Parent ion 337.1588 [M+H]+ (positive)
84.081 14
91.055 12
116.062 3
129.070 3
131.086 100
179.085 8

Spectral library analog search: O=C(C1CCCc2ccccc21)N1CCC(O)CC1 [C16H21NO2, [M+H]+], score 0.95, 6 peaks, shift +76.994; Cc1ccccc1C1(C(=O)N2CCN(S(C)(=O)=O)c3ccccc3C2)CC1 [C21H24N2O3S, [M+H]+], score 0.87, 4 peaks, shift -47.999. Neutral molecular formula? C17H24N2O3S. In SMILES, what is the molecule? CS(=O)(=O)NC1CCN(C(=O)C2CCc3ccccc3C2)CC1. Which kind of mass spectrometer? Bruker timsTOF Pro 2. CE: 40 eV.
